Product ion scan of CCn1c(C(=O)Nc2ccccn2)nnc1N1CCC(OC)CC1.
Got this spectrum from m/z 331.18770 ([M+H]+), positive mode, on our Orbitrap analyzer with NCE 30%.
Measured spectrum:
211.15553[1.00] C10H19N4O+
179.12929[0.43] C9H15N4+
125.08213[0.26] C5H9N4+
331.18799[0.11] C16H23N6O2+
121.03965[0.10] C6H5N2O+
151.09786[0.09] C7H11N4+
141.10222[0.04]
109.07598[0.03]
299.16159[0.02] C15H19N6O+
183.12424[0.02] C8H15N4O+
